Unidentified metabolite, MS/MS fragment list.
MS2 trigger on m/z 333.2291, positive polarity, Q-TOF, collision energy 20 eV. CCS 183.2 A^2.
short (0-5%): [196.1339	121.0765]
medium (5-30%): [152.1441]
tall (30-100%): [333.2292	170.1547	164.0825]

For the [M+H]+ case the neutral comes to 333.2291 - 1.0073 = 332.2218 Da.
Taking C18H28N4O2 from the 16 candidates at 10 ppm (+1.8 ppm error, RDBE 7).
How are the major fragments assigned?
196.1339 C11H18NO2+, loss of C7H11N3
170.1547 C10H20NO+, loss of C8H9N3O
164.0825 C8H10N3O+, loss of C10H19NO
152.1441 C10H18N+, loss of C8H11N3O2
121.0765 C7H9N2+, loss of C11H20N2O2
Substructures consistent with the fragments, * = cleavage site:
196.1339 *C(=O)N1CCC(O)C(C2CCCC2)C1
170.1547 *N1CCC(O)C(C2CCCC2)C1
164.0825 *C(=O)NCCc1nccnc1C
152.1441 *C1CCN(*)CC1C1CCCC1
Answer: rac-(3R,4R)-3-cyclopentyl-4-hydroxy-N-[2-(3-methylpyrazin-2-yl)ethyl]piperidine-1-carboxamide; C18H28N4O2; C1CCC(C2CN(C(=O)NCCc3nccnc3C)CCC2O)C1
